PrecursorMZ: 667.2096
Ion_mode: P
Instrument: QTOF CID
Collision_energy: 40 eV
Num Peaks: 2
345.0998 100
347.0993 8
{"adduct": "[2M+Na]+", "formula": "C14H18N4O3S"}
